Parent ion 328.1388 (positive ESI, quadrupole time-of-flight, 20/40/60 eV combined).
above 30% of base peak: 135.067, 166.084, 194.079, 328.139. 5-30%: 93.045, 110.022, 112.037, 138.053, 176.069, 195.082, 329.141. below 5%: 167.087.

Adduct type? [M+H]+
Deduce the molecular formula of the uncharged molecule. C14H16F3N5O
Functional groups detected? amide, tertiary amine, pyridine, piperidine, trifluoromethyl
Translate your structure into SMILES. O=C(Nc1nnc2ccccn12)C1CCN(CC(F)(F)F)CC1
